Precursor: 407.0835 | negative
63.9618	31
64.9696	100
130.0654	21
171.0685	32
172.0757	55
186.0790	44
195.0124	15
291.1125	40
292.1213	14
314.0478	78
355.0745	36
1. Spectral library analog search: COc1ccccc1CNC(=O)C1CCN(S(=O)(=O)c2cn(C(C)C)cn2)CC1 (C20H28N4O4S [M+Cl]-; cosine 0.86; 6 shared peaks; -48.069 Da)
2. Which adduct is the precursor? [M+Cl]-
3. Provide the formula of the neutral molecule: C19H20N2O4S
4. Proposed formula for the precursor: C19H20ClN2O4S-
5. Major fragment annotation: 355.0745 C18H15N2O4S-, 64.9696 HO2S-, 63.9618 O2S-
6. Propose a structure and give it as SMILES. COc1ccc(CNS(=O)(=O)c2ccc(-c3c(C)noc3C)cc2)cc1
7. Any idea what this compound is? 4-(3,5-DIMETHYL-1,2-OXAZOL-4-YL)-N-[(4-METHOXYPHENYL)METHYL]BENZENE-1-SULFONAMIDE
8. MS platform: Orbitrap ID-X
9. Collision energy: NCE 60%
